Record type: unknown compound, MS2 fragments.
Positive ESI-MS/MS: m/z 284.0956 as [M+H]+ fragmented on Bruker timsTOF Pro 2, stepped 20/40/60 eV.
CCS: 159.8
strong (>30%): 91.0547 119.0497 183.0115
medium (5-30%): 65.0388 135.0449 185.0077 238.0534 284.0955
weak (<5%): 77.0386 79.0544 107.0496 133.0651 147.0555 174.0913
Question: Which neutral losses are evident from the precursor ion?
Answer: C2H6O (ethanol) to 238.0534
Question: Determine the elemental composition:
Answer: C13H17NO4S
Question: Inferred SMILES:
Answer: CCOC1CN(S(=O)(=O)c2cccc3c2OCC3)C1
Question: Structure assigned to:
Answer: 1-(2,3-dihydro-1-benzofuran-7-sulfonyl)-3-ethoxyazetidine
